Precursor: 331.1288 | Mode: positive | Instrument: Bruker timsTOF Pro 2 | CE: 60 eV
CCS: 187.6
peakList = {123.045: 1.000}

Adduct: [M+H]+
Neutral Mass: 330.1216
Candidate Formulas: C17H18N2O5 (-0.1 ppm), C14H19FN2O6 (-3.6 ppm), C15H17F3N2O3 (+7.3 ppm); 65 CHNOPSFCl formulas within 10 ppm
Formula: C17H18N2O5
Fragments: 123.045 C7H7O2+
Smiles: O=C(NCCC(=O)O)c1ccc(NC(=O)c2oc(C)cc2C)cc1
